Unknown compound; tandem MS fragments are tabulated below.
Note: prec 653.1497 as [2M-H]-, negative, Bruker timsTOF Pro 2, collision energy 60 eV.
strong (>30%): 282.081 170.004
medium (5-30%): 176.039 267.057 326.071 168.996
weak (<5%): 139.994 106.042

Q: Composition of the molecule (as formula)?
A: C14H17NO6S
Q: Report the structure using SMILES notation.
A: c1cc(S(=O)(=O)N(C2CC2)C2COC2)c(OC)cc1C(=O)O
